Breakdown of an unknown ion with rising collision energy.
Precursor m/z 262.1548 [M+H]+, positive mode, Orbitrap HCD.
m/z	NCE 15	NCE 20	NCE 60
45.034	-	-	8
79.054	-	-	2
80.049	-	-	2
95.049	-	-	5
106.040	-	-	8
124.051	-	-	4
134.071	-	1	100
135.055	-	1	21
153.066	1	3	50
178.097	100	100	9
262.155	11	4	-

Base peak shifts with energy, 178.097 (C9H12N3O+) first, then 134.071 (C7H8N3+) at the top of the ramp.
Fragments: 178.097 C9H12N3O+; 135.055 C7H7N2O+; 134.071 C7H8N3+
Formula: C14H19N3O2
Smiles: O=C(c1n[nH]c2c1CCC2)N1CCOCC1C1CC1
